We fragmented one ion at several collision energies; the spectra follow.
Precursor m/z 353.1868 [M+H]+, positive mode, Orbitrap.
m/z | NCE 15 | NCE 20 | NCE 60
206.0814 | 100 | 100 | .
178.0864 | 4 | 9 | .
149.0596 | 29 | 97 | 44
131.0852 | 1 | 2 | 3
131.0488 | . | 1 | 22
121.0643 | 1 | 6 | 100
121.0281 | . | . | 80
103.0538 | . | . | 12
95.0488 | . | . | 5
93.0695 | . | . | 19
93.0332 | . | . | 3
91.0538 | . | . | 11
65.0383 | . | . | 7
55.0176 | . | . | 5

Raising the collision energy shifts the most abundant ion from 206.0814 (C11H12NO3+) to 121.0643 (C8H9O+).
- Identify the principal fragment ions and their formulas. 206.0814 C11H12NO3+; 149.0596 C9H9O2+; 131.0488 C9H7O+; 121.0643 C8H9O+; 121.0281 C7H5O2+; 103.0538 C8H7+; 93.0695 C7H9+; 91.0538 C7H7+
- From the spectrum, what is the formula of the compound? C21H24N2O3
- Which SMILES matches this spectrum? CCOc1ccccc1C(=O)NCC(=O)NC1CC(c2ccccc2)C1
